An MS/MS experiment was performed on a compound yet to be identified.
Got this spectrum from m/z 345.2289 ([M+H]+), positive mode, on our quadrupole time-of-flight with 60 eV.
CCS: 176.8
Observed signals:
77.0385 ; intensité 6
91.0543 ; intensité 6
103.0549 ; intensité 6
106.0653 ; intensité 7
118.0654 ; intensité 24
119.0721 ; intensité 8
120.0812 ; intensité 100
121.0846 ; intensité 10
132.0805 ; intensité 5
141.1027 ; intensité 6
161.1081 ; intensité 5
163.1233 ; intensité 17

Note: [M+H]+ assumed; M = 345.2289 - 1.0073 = 344.2216 Da.
For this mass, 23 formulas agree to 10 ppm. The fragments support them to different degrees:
C12H28N10S -0.8 ppm, 88%
C19H28N4O2 +1.2 ppm, 96%
C12H25FN10O +5.6 ppm, 91%
C17H27F3N4 +8.3 ppm, 88%
C15H24N10 +9.0 ppm, 88%
Fragment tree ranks C19H28N4O2 first (+1.2 ppm, RDBE 8).
Taking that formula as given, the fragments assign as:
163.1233 C10H15N2+, loss of C9H14N2O2
161.1081 C10H13N2+, loss of C9H16N2O2
141.1027 C7H13N2O+, loss of C12H16N2O
120.0812 C8H10N+, loss of C11H19N3O2
118.0654 C8H8N+, loss of C11H21N3O2
106.0653 C7H8N+, loss of C12H21N3O2
103.0549 C8H7+, loss of C11H22N4O2
91.0543 C7H7+, loss of C12H22N4O2
77.0385 C6H5+, loss of C13H24N4O2; phenyl
The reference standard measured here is N-[(1-acetylpiperidin-4-yl)methyl]-4-phenylpiperazine-1-carboxamide, C19H28N4O2, CC(=O)N1CCC(CNC(=O)N2CCN(c3ccccc3)CC2)CC1.
